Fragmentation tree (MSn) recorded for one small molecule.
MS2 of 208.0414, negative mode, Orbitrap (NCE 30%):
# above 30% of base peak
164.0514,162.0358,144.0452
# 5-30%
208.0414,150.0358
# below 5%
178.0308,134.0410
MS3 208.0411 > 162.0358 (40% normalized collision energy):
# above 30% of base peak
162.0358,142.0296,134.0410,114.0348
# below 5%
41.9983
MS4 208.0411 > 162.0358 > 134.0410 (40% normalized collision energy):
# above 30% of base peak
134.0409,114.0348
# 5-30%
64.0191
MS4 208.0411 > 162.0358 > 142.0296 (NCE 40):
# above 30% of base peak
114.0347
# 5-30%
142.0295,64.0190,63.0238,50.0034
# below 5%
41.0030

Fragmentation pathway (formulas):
C10H7FNO3- -(CH2O2)-> C9H5FNO- -(CO)-> C8H5FN-
C10H7FNO3- -(CH2O2)-> C9H5FNO- -(FH)-> C9H4NO-
Which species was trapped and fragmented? [M-H]-. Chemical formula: C10H8FNO3. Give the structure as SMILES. O=C1CCc2cc(C(=O)O)c(F)cc2N1.
